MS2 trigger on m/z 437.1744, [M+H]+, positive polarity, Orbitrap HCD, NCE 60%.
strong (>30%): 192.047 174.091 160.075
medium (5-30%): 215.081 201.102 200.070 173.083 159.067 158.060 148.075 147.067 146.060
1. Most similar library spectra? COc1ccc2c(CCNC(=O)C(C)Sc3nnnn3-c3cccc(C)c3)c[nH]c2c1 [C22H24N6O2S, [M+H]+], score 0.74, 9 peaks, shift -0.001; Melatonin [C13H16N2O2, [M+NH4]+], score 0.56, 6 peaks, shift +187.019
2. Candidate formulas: C22H24N6O2S (-2.3 ppm), C15H30F2N2O8S (-4.5 ppm), C11H30Cl2N10O2S (+4.6 ppm); 103 CHNOPSFCl formulas within 5 ppm
3. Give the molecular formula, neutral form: C22H24N6O2S
4. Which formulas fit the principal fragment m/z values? 200.070 C12H10NO2+; 174.091 C11H12NO+; 160.075 C10H10NO+
5. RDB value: 14
6. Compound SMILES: CCc1ccccc1-n1nnnc1SCC(=O)NCCc1c[nH]c2cc(OC)ccc12
